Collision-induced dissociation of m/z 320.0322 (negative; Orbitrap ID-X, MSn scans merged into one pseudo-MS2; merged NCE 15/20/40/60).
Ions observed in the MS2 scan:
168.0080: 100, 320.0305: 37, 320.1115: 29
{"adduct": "[M+Cl]-", "formula": "C10H12ClN5O3", "fragments": "168.0080 C5H3ClN5-", "rdbe": "7", "class": "Nucleosides, nucleotides, and analogues > Purine nucleosides > Purine 2-deoxyribonucleosides", "smiles": "Nc1nc(Cl)nc2c1ncn2C1CC(O)C(CO)O1", "name": "Cladribine"}
